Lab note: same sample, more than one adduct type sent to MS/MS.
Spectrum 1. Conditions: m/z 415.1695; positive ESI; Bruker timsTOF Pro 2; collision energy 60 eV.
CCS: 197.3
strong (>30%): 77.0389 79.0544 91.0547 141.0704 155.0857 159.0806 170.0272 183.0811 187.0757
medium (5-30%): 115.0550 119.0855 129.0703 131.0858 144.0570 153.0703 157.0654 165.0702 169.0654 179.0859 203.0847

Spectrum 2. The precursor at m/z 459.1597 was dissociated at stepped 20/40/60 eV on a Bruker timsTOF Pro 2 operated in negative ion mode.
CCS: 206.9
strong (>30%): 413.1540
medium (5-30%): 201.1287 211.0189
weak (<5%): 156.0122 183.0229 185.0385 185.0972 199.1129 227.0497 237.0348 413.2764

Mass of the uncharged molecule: 414.1622 from 415.1695 as [M+H]+, 414.1615 from 459.1597 as [M+HCOO]-.
formula	C22H26N2O4S
fragments	from the [M+H]+ precursor, 187.0757 C12H11O2+; 170.0272 C7H8NO2S+; 155.0857 C12H11+; 141.0704 C11H9+; 91.0547 C7H7+
smiles	CC(C)c1ccc2c(c1)C1(CCO2)CC1C(=O)NCc1cccc(S(N)(=O)=O)c1
